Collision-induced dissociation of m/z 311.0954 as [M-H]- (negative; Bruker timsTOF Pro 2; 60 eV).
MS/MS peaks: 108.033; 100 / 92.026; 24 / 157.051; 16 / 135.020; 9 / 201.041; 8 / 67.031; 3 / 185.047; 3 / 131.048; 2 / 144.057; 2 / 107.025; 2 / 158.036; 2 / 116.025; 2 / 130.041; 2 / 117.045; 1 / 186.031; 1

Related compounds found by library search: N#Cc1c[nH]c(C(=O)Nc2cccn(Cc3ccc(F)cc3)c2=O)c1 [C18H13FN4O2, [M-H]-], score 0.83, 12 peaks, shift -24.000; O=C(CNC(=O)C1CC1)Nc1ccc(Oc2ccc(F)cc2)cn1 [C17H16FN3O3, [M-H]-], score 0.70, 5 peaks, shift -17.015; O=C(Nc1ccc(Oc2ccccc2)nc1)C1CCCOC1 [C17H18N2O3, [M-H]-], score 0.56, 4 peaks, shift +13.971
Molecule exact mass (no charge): 312.1023
What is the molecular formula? C16H13FN4O2
DBE: 12
Structural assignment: O=C(Nc1cccn(Cc2ccc(F)cc2)c1=O)c1cnc[nH]1
